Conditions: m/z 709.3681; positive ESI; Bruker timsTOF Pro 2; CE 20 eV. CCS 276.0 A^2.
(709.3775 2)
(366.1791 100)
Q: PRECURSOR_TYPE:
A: [2M+Na]+
Q: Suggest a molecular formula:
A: C19H25N3O3
